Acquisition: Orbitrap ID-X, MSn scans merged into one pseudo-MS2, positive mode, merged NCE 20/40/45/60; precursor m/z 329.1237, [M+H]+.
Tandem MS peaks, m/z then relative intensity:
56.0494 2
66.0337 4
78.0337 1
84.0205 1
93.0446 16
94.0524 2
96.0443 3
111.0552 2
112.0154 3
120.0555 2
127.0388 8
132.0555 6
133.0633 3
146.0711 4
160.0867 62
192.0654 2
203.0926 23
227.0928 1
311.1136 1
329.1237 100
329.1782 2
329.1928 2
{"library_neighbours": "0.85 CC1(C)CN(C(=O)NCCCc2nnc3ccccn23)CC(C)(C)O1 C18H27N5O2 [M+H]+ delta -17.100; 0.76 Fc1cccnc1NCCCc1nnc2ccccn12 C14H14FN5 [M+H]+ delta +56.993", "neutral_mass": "328.1172", "formula": "C16H16N4O4", "fragments": "203.0926 C10H11N4O+; 160.0867 C9H10N3+; 146.0711 C8H8N3+; 132.0555 C7H6N3+; 127.0388 C6H7O3+; 96.0443 C5H6NO+; 66.0337 C4H4N+", "smiles": "c1(OC)coc(C(=O)NCCCc2nnc3ccccn23)cc1=O"}
